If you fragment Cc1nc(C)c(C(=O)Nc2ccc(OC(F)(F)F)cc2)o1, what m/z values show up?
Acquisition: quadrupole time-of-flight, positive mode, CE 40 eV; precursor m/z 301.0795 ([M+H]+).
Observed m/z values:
strong (>30%): 98.0603
medium (5-30%): 70.0658 96.0446 117.0578 128.0496 176.0316 187.0371 214.0479 301.0800
weak (<5%): 82.0287 124.0396 129.0572 145.0519 148.0560 157.0530 190.0488 212.0315 218.0423
Collision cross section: 172.1
